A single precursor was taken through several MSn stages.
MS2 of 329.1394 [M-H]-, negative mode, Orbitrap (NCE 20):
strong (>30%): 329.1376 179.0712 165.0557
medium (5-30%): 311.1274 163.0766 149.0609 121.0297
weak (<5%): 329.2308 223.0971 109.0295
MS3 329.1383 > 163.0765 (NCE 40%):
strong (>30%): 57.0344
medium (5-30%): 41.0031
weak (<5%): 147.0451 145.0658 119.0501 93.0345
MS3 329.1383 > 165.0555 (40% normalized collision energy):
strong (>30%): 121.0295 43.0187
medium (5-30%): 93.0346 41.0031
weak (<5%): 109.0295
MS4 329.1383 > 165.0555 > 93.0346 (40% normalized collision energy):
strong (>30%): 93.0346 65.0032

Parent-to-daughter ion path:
C19H21O5- -(C9H10O3)-> C10H11O2-
C19H21O5- -(C10H12O2)-> C9H9O3- -(C3H4O2)-> C6H5O-
Question: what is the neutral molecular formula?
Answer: C19H22O5
Question: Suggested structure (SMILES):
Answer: O=C(CCc1ccc(O)cc1)CC(O)CCc1ccc(O)c(O)c1
Question: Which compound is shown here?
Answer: (5S)-7-(3,4-dihydroxyphenyl)-5-hydroxy-1-(4-hydroxyphenyl)heptan-3-one
Question: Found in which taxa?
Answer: Curcuma kwangsiensis, Alnus japonica
